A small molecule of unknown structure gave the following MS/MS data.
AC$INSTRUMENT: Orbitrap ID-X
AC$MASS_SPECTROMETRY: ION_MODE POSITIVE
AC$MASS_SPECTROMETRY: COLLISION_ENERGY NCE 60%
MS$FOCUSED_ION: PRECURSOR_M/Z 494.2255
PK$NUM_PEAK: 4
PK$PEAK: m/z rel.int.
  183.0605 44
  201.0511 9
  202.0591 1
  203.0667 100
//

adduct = [M+H]+
formula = C28H29F2N3O3
smiles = COC(=O)C(Cc1ccccc1)NC(=O)N1CCN(C(c2ccc(F)cc2)c2ccc(F)cc2)CC1
